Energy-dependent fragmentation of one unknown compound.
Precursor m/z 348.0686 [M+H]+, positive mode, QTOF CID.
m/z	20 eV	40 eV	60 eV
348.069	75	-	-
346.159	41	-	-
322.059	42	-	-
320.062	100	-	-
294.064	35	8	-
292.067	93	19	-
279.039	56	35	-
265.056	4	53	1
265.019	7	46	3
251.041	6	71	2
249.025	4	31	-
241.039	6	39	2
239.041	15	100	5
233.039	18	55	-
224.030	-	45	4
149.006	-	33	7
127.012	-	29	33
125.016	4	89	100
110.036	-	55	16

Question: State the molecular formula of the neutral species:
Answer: C15H14ClN5OS
Question: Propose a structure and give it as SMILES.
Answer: Cc1n[nH]nc1C(=O)Nc1nc(C)c(Cc2ccccc2Cl)s1
Question: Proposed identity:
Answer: N-{5-[(2-chlorophenyl)methyl]-4-methyl-1,3-thiazol-2-yl}-5-methyl-2H-1,2,3-triazole-4-carboxamide
